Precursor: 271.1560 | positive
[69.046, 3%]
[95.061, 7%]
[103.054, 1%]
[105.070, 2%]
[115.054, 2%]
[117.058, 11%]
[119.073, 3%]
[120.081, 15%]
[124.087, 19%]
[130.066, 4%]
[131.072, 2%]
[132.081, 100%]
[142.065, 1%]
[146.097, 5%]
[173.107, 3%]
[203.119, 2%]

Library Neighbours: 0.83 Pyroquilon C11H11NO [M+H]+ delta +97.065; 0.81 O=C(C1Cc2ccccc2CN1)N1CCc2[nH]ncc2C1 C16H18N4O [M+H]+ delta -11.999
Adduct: [M+H]+
Neutral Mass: 270.1481
Candidate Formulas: C15H18N4O (+2.5 ppm), C14H23ClN2O (-4.3 ppm), C12H24F2O2S (+8.2 ppm); 15 CHNOPSFCl formulas within 10 ppm
Formula: C15H18N4O
Fragments: 132.081 C9H10N+, 130.066 C9H8N+, 124.087 C6H10N3+, 120.081 C8H10N+, 117.058 C8H7N+, 95.061 C5H7N2+
Smiles: O=C(CNCCn1cccn1)N1CCc2ccccc21
Name: 1-(2,3-dihydro-1H-indol-1-yl)-2-{[2-(1H-pyrazol-1-yl)ethyl]amino}ethan-1-one
Instrument: Bruker timsTOF Pro 2
Collision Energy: 40 eV
Ccs: 163.9
